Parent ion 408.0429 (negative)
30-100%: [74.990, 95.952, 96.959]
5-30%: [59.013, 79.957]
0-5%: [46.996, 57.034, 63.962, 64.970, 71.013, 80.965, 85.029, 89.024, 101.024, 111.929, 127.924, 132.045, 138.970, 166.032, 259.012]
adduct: [M-H]-
neutral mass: 409.0501
formula: C14H19NO9S2
fragments: 96.959 HO4S-, 95.952 O4S-, 79.957 O3S-, 74.990 C2H3OS-, 59.013 C2H3O2-
diagnostic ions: 96.959 = hydrogen sulfate; 79.957 = SO3 radical anion
np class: Amino acids and Peptides / Amino acid glycosides
smiles: O=S(=O)(O)ON=C(Cc1ccccc1)SC1OC(CO)C(O)C(O)C1O
name: Glucotropaeolin
reported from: Lepidium sativum, Lepidium meyenii, Vasconcellea chilensis and 22 more
instrument: Orbitrap ID-X
collision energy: 60% (normalized)
